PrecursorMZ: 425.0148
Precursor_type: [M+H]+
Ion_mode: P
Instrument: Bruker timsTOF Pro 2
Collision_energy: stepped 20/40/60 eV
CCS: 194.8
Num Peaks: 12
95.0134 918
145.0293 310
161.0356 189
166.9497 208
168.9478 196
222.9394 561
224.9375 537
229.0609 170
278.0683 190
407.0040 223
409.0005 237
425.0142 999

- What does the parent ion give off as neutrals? H2O (water) to 407.0040
- Deduce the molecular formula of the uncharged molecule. C20H13BrN2O4
- Ring/double-bond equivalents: 15
- Enter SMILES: c1(NC(=O)c2ccco2)cccc(NC(=O)c2cc3cccc(Br)c3o2)c1
